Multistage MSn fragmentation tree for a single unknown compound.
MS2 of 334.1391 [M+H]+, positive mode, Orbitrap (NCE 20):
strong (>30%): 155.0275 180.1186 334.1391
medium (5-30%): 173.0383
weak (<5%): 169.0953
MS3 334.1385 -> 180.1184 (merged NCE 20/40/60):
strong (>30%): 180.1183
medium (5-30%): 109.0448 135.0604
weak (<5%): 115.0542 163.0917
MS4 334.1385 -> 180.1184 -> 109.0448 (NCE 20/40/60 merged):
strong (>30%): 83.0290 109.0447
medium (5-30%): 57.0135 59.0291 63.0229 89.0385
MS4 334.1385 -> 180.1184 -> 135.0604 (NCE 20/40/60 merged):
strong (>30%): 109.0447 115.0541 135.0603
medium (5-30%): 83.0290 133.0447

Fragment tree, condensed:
C17H21FN3OS+ -(C6H6N2OS)-> C11H15FN+ -(C4H9N)-> C7H6F+
C17H21FN3OS+ -(C6H6N2OS)-> C11H15FN+ -(C2H7N)-> C9H8F+
- Which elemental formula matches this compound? C17H20FN3OS
- Suggested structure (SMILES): Fc1ccc(CC2CCN(C(=O)c3c(C)nsc3NC)C2)cc1
